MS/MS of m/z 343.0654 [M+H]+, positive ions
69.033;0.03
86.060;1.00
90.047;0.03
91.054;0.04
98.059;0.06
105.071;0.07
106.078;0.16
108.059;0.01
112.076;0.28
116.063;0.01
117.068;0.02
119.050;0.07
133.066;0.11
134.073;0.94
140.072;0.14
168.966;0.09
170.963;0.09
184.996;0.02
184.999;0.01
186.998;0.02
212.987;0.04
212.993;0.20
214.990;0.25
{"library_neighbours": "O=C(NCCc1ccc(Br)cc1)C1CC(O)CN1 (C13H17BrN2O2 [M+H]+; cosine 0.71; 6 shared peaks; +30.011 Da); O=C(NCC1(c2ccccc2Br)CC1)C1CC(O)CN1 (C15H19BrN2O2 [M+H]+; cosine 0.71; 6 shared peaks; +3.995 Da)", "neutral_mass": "342.0579", "formula": "C14H19BrN2O3", "smiles": "c1(OC(C)C(=O)NCCCC(N)=O)ccc(C)cc1Br", "instrument": "Bruker timsTOF Pro 2", "collision_energy": "40 eV", "ccs": "170.9"}
